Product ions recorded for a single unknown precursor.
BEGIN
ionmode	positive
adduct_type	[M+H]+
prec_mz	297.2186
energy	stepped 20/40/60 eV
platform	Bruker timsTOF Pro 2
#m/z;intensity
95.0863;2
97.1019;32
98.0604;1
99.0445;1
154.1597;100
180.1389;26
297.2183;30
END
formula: C16H28N2O3
smiles: O=C(NCC1COCCO1)N(CC1CCCCC1)C1CC1
